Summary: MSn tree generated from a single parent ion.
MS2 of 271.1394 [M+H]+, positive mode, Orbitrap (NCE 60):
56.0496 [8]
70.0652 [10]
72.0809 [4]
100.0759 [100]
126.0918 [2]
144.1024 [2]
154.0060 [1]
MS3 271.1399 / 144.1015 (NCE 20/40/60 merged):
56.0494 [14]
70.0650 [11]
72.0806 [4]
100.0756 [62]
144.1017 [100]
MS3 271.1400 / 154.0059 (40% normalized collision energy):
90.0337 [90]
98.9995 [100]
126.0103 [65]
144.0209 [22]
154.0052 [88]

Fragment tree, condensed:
C11H19N4O4+, minus C4H5N3O2 gives C7H14NO2+
{"formula": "C11H18N4O4", "smiles": "Cc1ncc([N+](=O)[O-])n1CC(O)CN1CCOCC1", "name": "Morinidazole (R enantiomer)"}
